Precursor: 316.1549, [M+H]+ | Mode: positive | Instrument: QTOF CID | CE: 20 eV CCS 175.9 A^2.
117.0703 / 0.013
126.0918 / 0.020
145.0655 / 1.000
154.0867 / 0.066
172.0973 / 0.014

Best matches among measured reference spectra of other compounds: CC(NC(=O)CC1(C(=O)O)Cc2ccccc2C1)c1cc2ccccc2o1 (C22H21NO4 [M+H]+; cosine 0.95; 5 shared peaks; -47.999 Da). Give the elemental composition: C18H21NO4. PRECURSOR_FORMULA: C18H22NO4+. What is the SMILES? CC(NC(=O)CC1(C(=O)O)CCCC1)c1cc2ccccc2o1. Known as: 1-({[1-(1-benzofuran-2-yl)ethyl]carbamoyl}methyl)cyclopentane-1-carboxylic acid.
